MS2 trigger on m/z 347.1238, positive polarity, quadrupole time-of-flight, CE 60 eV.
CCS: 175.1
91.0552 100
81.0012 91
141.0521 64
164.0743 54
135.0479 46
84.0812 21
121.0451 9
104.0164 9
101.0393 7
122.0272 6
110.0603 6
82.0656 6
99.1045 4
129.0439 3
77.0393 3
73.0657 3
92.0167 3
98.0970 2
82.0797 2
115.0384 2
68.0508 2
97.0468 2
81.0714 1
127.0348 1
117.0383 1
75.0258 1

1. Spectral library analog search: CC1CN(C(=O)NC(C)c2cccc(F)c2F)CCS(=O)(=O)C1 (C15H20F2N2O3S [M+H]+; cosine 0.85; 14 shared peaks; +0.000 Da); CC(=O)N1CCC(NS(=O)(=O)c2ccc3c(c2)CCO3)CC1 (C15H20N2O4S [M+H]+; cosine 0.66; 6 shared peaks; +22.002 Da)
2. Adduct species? [M+H]+
3. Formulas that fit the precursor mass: C15H20F2N2O3S (+0.7 ppm), C12H25Cl2FN4S (+1.2 ppm), C20H23ClOS (+2.0 ppm), C13H22N4O3S2 (+9.2 ppm); 88 CHNOPSFCl formulas within 10 ppm
4. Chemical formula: C15H20F2N2O3S
5. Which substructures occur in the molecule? sulfone, urea, benzene ring
6. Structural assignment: CC1CN(C(=O)NCc2ccc(C(F)F)cc2)CCS(=O)(=O)C1
